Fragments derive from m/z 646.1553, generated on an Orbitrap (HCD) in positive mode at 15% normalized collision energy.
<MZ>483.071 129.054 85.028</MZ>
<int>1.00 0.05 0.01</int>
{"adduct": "[M+NH4]+", "candidate_formulas": "C33H24O13 (-0.3 ppm), C40H21ClF4O (-0.4 ppm), C21H28Cl2F6N6O3S (-1.6 ppm), C18H23ClF6N8O8 (-2.7 ppm); 583 CHNOPSFCl formulas within 5 ppm", "formula": "C33H24O13", "smiles": "CC1OC(Oc2ccc3ccc(=O)oc3c2-c2c(O)ccc3cc(Oc4ccc5ccc(=O)oc5c4)c(=O)oc23)C(O)C(O)C1O", "name": "Edgeworoside A", "main_family": "Thymelaeaceae"}
